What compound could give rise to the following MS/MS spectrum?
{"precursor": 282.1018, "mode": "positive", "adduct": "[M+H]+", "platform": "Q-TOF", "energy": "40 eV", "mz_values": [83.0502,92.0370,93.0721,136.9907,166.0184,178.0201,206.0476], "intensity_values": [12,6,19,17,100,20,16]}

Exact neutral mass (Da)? 281.0931
Which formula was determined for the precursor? C13H17ClN3O2+
Q: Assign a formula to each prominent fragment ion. 206.0476 C10H9ClN3+, 166.0184 C7H5ClN3+, 136.9907 C6H2ClN2+, 92.0370 C5H4N2+, 83.0502 C5H7O+
Assign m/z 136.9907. C6H2ClN2+
The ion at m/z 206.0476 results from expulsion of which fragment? C3H8O2
Formula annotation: C13H16ClN3O2
Double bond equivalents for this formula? 7
What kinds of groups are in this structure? alcohol, aniline nitrogen, nitrile, pyridine, pyrrolidine, aryl chloride
Molecular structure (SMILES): OCC(CO)C1CCN(c2ncc(C#N)cc2Cl)C1
Compound: 5-chloro-6-[3-(1,3-dihydroxypropan-2-yl)pyrrolidin-1-yl]pyridine-3-carbonitrile
